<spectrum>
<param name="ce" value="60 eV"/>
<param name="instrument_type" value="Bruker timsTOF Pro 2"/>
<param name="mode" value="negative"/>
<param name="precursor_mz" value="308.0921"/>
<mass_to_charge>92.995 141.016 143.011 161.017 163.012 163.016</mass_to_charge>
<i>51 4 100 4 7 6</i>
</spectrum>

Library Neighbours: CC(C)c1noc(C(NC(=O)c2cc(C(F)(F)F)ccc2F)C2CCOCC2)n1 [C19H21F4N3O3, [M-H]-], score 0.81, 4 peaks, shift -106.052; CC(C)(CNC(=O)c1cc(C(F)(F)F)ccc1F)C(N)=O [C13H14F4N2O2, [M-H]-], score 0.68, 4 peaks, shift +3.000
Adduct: [M-H]-
Neutral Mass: 309.0988
Formula: C13H15F4NO3
Fragments: 163.016 C7H3F4-; 143.011 C7H2F3-
Smiles: CCC(CO)(CO)NC(=O)c1cc(C(F)(F)F)ccc1F
